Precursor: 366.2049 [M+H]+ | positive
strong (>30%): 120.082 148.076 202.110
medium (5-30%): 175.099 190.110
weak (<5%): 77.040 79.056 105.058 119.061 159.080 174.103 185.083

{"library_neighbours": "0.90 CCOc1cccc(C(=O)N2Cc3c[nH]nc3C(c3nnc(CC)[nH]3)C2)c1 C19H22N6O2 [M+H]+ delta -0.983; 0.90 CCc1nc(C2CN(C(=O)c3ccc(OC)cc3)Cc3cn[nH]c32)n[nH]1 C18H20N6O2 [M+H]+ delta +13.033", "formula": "C19H23N7O", "fragments": "202.110 C10H12N5+, 148.076 C9H10NO+, 120.082 C8H10N+", "smiles": "n1nc(CC)[nH]c1C1CN(C(=O)c2cccc(N(C)C)c2)Cc2c[nH]nc21", "name": "3-[7-(5-ethyl-4H-1,2,4-triazol-3-yl)-2H,4H,5H,6H,7H-pyrazolo[4,3-c]pyridine-5-carbonyl]-N,N-dimethylaniline", "instrument": "Bruker timsTOF Pro 2", "collision_energy": "40 eV", "ccs": "189.8"}
